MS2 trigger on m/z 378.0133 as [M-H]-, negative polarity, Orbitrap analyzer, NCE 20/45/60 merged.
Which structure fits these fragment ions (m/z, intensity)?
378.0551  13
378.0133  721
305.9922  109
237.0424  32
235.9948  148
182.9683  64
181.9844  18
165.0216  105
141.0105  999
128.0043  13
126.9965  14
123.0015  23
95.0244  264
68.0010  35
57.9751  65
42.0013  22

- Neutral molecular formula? C16H14ClN3O2S2
- Which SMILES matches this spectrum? Cc1cc(Cl)ccc1OC(C)C(=O)Nc1nnc(-c2cccs2)s1
